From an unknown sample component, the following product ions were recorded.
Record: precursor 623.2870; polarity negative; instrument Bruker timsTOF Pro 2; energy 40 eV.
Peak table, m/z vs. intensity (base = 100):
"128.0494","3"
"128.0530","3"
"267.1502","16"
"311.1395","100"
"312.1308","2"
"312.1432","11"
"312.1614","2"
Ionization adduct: [2M-H]-. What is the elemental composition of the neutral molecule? C18H20N2O3. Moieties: carboxylic acid, amide, benzene ring, pyridine, piperidine. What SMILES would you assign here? O=C(O)CCC1CCCCN1C(=O)c1nccc2ccccc12.
